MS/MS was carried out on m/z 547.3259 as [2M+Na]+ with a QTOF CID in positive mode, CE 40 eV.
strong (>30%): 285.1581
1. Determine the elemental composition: C15H22N2O2
2. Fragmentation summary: 285.1581 C15H22N2NaO2+
